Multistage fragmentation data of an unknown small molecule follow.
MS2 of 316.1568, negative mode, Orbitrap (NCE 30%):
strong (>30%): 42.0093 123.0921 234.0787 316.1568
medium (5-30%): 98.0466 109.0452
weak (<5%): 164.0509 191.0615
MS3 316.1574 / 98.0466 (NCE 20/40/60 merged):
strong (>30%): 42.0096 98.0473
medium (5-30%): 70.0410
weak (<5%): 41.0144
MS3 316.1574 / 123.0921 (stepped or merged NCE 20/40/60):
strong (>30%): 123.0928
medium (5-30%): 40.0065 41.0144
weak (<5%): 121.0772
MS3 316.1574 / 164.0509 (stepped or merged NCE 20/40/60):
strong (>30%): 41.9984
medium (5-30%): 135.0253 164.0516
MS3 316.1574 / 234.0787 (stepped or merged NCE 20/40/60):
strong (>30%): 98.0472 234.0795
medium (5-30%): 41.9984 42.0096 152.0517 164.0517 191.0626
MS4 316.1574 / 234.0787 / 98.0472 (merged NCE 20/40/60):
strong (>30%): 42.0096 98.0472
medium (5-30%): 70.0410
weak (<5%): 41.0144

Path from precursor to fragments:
C16H19FN5O-, minus C14H15FO gives C2H4N5-
1. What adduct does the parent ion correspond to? [M-H]-
2. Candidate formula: C16H20FN5O
3. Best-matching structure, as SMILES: O=C(Cc1ccc(F)cc1)NCc1nnnn1C1CCCCC1
